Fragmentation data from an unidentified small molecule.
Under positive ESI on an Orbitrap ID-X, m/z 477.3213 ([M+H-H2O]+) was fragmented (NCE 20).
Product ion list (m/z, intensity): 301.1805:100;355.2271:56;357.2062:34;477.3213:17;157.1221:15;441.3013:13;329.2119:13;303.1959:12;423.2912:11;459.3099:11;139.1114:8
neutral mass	494.3244
fragments	357.2062 C22H29O4+; 355.2271 C23H31O3+; 301.1805 C19H25O3+
formula	C28H46O7
smiles	CC(C)C(C)(O)CC(O)C(C)(O)C1CCC2(O)C3=CC(=O)C4CC(O)C(O)CC4(C)C3CCC12C
name	Panuosterone
